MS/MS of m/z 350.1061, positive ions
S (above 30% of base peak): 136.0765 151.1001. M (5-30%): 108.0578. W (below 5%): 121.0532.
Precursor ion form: [M+H]+. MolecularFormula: C17H19NO5S. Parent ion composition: C17H20NO5S+. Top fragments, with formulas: 151.1001 C9H13NO+, 136.0765 C8H10NO+, 108.0578 C7H8O+. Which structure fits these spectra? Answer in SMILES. CCN(c1cccc(OC)c1)S(=O)(=O)c1ccc(CC(=O)O)cc1. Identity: 2-{4-[ethyl(3-methoxyphenyl)sulfamoyl]phenyl}acetic acid. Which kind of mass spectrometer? Bruker timsTOF Pro 2. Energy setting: stepped 20/40/60 eV. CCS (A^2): 173.1.
